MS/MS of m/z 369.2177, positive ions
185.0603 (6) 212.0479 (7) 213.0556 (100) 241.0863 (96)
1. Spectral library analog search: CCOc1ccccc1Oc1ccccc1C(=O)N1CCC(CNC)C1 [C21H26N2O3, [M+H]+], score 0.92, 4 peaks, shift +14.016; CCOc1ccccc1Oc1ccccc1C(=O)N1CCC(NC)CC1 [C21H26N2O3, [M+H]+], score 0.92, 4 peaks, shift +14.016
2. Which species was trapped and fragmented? [M+H]+
3. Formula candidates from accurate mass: C22H28N2O3 (+1.2 ppm), C20H30F2N2S (+1.8 ppm), C19H32ClF3O (+2.8 ppm), C17H37ClN2S2 (+4.8 ppm), C17H34FO5P (-6.4 ppm); 47 CHNOPSFCl formulas within 10 ppm
4. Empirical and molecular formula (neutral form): C22H28N2O3
5. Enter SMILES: CCOc1ccccc1Oc1ccccc1C(=O)N1CCCC(CNC)C1
6. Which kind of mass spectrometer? Bruker timsTOF Pro 2
7. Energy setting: 40 eV
8. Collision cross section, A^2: 182.2
